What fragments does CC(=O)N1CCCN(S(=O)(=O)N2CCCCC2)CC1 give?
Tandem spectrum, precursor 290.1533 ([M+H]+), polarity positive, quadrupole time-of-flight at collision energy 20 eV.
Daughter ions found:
+++ (above 30% of base peak): [86.0966 [C5H12N+],163.0538 [C5H11N2O2S+],248.1430 [C10H22N3O2S+],290.1538 [C12H24N3O3S+]]
+ (below 5%): [128.1073 [C7H14NO+],148.0424 [C5H10NO2S+],165.0512,205.0645 [C7H13N2O3S+]]
CCS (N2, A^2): 161.2
